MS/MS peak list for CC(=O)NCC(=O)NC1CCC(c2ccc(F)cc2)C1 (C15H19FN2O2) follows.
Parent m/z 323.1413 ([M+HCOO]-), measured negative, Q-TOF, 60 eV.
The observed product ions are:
strong (>30%): 235.1268 233.1105
medium (5-30%): 176.0882 159.0595 133.0462 99.0543 73.0439 73.0412 72.0462
weak (<5%): 236.1231
